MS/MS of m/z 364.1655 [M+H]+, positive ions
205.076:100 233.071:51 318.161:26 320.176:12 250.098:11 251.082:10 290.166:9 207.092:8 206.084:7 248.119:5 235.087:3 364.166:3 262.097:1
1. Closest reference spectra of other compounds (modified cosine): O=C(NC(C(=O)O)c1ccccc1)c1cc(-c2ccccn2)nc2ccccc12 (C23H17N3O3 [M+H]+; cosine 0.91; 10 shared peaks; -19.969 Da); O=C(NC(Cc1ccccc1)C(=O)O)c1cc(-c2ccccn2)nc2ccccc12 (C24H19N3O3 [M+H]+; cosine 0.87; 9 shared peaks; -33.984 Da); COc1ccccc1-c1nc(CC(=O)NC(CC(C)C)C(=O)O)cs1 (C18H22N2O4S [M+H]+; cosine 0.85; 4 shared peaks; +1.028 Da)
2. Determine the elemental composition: C21H21N3O3
3. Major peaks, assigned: 320.176 C20H22N3O+; 318.161 C20H20N3O+; 250.098 C15H12N3O+; 233.071 C15H9N2O+; 205.076 C14H9N2+
4. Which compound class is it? Carboxylic acids and derivatives / Amino acids, peptides, and analogues
5. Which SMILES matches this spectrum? CC(C)CC(NC(=O)c1cc(-c2ccccn2)nc2ccccc12)C(=O)O
6. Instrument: Orbitrap ID-X
7. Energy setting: 45% (normalized)
